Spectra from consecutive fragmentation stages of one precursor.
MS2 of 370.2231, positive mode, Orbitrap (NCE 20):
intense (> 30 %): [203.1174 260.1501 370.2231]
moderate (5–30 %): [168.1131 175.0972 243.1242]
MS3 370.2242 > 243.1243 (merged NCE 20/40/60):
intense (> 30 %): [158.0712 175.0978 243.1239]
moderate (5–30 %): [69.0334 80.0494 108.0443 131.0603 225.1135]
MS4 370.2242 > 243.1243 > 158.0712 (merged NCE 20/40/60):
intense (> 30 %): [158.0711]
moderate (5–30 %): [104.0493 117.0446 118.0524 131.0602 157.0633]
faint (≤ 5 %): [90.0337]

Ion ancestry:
C20H28N5O2+ -(C7H13NO)-> C13H15N4O+ -(C4H7NO)-> C9H8N3+
ADDUCT: [M+H]+
FORMULA: C20H27N5O2
SMILES: CC(CC(=O)NCc1cccnc1-n1ccnc1)NC(=O)C1CCCCC1
